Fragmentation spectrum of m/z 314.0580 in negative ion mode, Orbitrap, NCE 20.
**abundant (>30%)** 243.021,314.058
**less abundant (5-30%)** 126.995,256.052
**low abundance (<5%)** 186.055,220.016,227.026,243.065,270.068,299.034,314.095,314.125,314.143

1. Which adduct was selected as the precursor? [M-H]-
2. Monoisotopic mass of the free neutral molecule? 315.0662
3. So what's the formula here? C17H14ClNO3
4. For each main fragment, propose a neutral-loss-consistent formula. 256.052 C15H11ClNO-, 243.021 C14H8ClO2-, 227.026 C14H8ClO-, 126.995 C6H4ClO-
5. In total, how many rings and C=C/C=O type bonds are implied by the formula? 11
6. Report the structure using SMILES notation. CN1CC(O)=C(c2ccccc2Oc2ccc(Cl)cc2)C1=O
